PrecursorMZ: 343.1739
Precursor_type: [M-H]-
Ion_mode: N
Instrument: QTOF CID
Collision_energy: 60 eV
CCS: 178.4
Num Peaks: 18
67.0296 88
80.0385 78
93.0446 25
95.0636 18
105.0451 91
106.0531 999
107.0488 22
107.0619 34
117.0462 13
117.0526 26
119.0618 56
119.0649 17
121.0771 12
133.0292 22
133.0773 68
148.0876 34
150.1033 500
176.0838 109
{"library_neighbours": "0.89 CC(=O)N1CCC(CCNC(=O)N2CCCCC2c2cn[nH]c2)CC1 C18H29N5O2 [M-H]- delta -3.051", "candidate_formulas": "C13H24N6O5 (+1.0 ppm), C16H23F3N4O (-3.5 ppm), C17H24N6S (+8.3 ppm); 45 CHNOPSFCl formulas within 10 ppm", "formula": "C16H23F3N4O", "fragments": "176.0838 C9H10N3O-; 150.1033 C8H12N3-; 106.0531 C6H6N2-; 105.0451 C6H5N2-; 67.0296 C3H3N2-", "smiles": "O=C(NC1CCC(C(F)(F)F)CC1)N1CCCCC1c1cn[nH]c1"}
